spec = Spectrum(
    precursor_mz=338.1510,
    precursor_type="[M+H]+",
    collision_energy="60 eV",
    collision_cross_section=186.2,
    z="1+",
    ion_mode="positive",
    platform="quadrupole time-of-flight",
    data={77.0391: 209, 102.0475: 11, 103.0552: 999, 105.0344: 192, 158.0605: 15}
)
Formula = C19H19N3O3
Smiles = COC(=O)C1CCCc2c1cnn2Cc1ncc(-c2ccccc2)o1
